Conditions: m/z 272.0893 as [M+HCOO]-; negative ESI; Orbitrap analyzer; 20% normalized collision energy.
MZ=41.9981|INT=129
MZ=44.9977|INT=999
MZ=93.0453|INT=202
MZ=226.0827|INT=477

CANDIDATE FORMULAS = C9H19ClFNS (+0.1 ppm), C9H13N3O4 (+2.2 ppm), C6H14FN3O5 (-2.9 ppm), C7H15F2N3OS (+3.1 ppm), C10H9N7 (-3.7 ppm); 6 CHNOPSFCl formulas within 5 ppm
FORMULA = C9H13N3O4
FRAGMENTS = 226.0827 C9H12N3O4-, 93.0453 C5H5N2-, 41.9981 CNO-
CLASS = Nucleosides, nucleotides, and analogues > Pyrimidine nucleosides > Pyrimidine 2-deoxyribonucleosides
GROUPS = alcohol; pyrimidine
SMILES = Nc1ccn(C2CC(O)C(CO)O2)c(=O)n1
